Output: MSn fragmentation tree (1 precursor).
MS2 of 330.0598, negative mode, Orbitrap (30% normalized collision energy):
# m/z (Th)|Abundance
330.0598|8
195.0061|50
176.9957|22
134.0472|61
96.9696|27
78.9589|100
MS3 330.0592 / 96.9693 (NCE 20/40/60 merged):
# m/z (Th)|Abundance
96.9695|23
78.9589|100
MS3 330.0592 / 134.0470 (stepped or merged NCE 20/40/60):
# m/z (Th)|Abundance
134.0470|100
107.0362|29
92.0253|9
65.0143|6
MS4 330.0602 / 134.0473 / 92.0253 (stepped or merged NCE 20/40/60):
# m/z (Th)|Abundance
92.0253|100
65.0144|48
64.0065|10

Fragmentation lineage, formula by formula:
C10H13N5O6P-, minus C10H11N5O2 gives H2O4P-
C10H13N5O6P-, minus C5H9O6P gives C5H4N5-, minus CH2N2 gives C4H2N3-
ADDUCT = [M-H]-
FORMULA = C10H14N5O6P
CLASS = Purine deoxyribonucleotides
SMILES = Nc1ncnc2c1ncn2C1CC(O)C(COP(=O)(O)O)O1
REPORTED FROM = Homo sapiens, Escherichia coli
